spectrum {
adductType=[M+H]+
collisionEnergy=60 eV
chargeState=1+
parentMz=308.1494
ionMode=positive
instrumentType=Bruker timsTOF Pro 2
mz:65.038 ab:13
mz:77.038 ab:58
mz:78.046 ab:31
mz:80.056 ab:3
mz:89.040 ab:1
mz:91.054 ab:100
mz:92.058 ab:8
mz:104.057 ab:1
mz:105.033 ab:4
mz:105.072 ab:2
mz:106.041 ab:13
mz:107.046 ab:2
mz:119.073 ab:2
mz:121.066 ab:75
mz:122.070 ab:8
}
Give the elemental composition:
C16H21NO5
Structure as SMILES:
c1ccc(OC)cc1COC(C)C(=O)N1CCCC1C(=O)O
So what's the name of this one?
(2R)-1-{2-[(3-methoxyphenyl)methoxy]propanoyl}pyrrolidine-2-carboxylic acid
